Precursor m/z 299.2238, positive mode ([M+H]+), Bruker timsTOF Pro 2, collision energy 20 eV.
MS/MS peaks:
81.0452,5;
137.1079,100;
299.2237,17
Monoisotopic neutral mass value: 298.2157
Possible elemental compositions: C15H27FN4O (-1.2 ppm), C18H26N4 (+2.6 ppm), C8H24F2N10 (+3.9 ppm), C17H30O4 (+7.1 ppm), C15H30N4S (-8.7 ppm); 7 CHNOPSFCl formulas within 10 ppm
Which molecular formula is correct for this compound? C18H26N4
Which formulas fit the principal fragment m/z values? 137.1079 C8H13N2+, 81.0452 C4H5N2+
Identified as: 3-(4-methyl-1-{[1-(2-methylpropyl)-1H-pyrazol-4-yl]methyl}pyrrolidin-2-yl)pyridine
Tentative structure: CC(C)Cn1cc(CN2CC(C)CC2c2cccnc2)cn1
